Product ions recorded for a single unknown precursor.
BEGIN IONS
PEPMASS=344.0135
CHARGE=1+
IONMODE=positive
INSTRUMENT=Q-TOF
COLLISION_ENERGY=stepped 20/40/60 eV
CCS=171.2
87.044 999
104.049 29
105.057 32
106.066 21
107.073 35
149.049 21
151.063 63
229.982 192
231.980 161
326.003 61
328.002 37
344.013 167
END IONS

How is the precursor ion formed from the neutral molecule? [M+H]+
Which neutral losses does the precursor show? H2O (water) to 326.003
State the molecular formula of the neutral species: C13H14BrNO5
Structure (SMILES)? C1(C(=O)Nc2cc(Br)cc(C(=O)O)c2C)COCCO1
